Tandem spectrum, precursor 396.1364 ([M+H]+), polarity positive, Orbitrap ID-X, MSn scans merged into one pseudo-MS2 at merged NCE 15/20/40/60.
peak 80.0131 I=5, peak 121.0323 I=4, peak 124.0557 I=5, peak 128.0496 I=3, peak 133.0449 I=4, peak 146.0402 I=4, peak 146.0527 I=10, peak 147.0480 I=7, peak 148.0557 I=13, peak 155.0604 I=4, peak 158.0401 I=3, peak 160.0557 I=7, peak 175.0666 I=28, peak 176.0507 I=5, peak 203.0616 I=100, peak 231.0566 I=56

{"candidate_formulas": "C12H27ClFN3O6S (-0.5 ppm), C14H23F5NO4P (+1.6 ppm), C11H19F2N9O3S (-2.1 ppm), C21H18FN3O4 (+2.5 ppm), C18H22ClF4NO2 (+4.1 ppm); 72 CHNOPSFCl formulas within 5 ppm", "formula": "C21H18FN3O4", "precursor_ion": "C21H19FN3O4+", "smiles": "O=C(Cn1nc(-c2ccccc2F)ccc1=O)NC(Cc1ccccc1)C(=O)O"}
